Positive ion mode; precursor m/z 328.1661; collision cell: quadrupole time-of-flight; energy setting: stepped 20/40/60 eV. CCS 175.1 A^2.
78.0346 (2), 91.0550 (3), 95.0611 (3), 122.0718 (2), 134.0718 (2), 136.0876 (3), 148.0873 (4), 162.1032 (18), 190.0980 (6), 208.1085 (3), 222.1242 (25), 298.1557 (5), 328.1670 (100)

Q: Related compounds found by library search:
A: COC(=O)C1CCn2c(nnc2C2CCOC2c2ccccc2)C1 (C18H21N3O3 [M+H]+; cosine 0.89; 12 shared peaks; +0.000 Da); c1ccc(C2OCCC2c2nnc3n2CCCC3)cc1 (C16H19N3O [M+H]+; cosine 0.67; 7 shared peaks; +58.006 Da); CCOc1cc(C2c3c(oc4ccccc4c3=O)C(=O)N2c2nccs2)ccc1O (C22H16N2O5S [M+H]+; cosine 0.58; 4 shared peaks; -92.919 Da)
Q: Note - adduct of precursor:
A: [M+H]+
Q: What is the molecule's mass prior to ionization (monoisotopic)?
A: 327.1583
Q: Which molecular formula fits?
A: C18H21N3O3
Q: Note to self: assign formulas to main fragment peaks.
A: 222.1242 C11H16N3O2+; 190.0980 C10H12N3O+; 162.1032 C9H12N3+
Q: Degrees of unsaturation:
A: 10
Q: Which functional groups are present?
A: ester, methoxy, benzene ring
Q: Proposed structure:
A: COC(=O)C1CCc2nnc(C3CCOC3c3ccccc3)n2C1
